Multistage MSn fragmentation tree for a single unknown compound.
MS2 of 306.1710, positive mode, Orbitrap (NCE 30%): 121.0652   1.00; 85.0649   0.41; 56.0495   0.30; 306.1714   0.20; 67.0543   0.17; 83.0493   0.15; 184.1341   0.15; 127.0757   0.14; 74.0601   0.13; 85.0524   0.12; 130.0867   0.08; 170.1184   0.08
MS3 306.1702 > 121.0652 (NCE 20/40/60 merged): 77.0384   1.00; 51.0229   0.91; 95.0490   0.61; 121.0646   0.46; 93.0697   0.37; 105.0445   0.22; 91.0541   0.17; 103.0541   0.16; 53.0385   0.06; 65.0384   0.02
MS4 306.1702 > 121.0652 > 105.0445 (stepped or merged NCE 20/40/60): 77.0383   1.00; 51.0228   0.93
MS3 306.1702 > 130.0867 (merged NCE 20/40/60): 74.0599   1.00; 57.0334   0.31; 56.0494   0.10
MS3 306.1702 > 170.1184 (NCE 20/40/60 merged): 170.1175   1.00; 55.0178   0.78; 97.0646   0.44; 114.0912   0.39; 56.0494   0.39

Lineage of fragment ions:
C17H24NO4+ -(C9H15NO3)-> C8H9O+
C17H24NO4+ -(C11H12O2)-> C6H12NO2+
C17H24NO4+ -(C8H8O2)-> C9H16NO2+
{"adduct": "[M+H]+", "formula": "C17H23NO4", "smiles": "CC(Oc1ccccc1)C(=O)N1CC(OCC2CCOC2)C1"}
